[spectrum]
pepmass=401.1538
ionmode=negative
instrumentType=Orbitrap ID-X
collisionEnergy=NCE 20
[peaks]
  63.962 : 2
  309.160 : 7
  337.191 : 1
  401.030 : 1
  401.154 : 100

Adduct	[M-H]-
Formula	C21H26N2O4S
Smiles	CCCCOc1ccc(C(=O)Nc2cc(N3CCCS3(=O)=O)ccc2C)cc1
